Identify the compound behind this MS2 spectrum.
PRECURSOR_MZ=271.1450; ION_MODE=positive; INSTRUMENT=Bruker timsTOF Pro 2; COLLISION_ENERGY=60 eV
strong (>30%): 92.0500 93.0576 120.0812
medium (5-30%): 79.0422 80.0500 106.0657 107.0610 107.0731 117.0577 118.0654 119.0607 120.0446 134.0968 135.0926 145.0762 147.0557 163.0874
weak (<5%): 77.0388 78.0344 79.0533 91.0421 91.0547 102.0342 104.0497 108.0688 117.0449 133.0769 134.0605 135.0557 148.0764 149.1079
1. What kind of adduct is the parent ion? [M+H]+
2. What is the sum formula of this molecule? C16H18N2O2
3. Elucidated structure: Cc1ncccc1C(=O)NCC(C)Oc1ccccc1
